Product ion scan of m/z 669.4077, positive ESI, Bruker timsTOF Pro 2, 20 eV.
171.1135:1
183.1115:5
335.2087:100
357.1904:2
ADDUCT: [2M+H]+
FORMULA: C17H26N4O3
SMILES: O=C(NCC1CCCOC1c1cn[nH]c1)N1CCC2CCC(O)C21
